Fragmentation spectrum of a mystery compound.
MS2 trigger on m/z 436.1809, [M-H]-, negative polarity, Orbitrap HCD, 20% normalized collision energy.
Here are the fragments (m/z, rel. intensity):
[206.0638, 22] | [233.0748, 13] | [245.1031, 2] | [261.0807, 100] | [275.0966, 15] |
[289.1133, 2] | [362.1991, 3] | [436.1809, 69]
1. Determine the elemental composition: C23H27N5O2S
2. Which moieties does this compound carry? amide; thioether; benzene ring
3. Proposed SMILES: CCc1cccc(C)c1NC(=O)CSc1nnc(CNC(=O)c2cccc(C)c2)n1C
